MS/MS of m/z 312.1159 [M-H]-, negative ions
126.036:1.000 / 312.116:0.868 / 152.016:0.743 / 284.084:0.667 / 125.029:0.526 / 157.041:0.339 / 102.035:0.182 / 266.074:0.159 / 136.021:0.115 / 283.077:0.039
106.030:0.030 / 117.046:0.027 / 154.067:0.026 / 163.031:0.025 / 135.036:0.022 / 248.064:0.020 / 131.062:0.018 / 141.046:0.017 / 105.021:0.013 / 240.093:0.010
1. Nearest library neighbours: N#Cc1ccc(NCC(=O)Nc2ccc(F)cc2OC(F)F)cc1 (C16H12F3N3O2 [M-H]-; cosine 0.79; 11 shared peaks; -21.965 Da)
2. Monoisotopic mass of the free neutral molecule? 313.1227
3. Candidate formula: C17H16FN3O2
4. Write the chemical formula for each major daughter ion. 284.084 C15H11FN3O2-; 152.016 C7H3FNO2-; 126.036 C6H5FNO-
5. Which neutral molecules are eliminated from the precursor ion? C2H4 (ethylene) to 284.084
6. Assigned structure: CCOc1cc(F)ccc1NC(=O)CNc1ccc(C#N)cc1
7. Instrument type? Bruker timsTOF Pro 2
8. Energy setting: stepped 20/40/60 eV
9. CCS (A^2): 175.6
